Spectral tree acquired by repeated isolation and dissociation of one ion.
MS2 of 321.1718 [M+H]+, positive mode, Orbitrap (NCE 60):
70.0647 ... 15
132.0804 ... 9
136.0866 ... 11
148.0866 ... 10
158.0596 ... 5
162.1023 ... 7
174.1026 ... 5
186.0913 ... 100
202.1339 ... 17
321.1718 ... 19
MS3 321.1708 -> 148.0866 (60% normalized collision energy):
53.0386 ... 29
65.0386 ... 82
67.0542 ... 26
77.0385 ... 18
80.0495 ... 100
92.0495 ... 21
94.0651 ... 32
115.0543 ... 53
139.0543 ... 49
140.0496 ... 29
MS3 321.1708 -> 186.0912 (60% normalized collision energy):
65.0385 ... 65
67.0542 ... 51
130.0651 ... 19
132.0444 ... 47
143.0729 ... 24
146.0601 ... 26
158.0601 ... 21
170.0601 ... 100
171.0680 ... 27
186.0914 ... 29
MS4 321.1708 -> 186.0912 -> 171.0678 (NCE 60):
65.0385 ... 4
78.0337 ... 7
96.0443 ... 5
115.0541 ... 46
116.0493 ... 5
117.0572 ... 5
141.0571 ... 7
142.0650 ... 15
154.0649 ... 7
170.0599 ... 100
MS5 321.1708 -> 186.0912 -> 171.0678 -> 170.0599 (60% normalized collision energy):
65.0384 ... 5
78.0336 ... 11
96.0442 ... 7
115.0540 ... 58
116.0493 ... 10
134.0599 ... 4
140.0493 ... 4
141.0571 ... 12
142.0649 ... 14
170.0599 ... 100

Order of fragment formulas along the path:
C19H21N4O+ -(C11H11NO)-> C8H10N3+
C19H21N4O+ -(C7H9N3)-> C12H12NO+ -(CH3)-> C11H9NO+ -(H)-> C11H8NO+
Molecular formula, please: C19H20N4O. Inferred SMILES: c1cccc2nc(C3CCCN(c4ncnc5c4CCC5)C3)oc12.
